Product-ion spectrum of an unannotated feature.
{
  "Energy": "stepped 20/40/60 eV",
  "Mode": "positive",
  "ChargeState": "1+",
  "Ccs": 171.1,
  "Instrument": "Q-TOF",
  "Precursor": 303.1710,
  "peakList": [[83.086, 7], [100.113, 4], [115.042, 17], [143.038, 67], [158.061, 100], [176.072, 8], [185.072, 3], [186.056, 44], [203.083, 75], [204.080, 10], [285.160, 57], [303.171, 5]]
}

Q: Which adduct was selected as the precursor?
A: [M+H]+
Q: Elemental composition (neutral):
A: C17H22N2O3
Q: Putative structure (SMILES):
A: COc1nc(C(=O)NC(C)(C)C(C)(C)O)cc2ccccc12
Q: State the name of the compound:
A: N-(3-hydroxy-2,3-dimethylbutan-2-yl)-1-methoxyisoquinoline-3-carboxamide
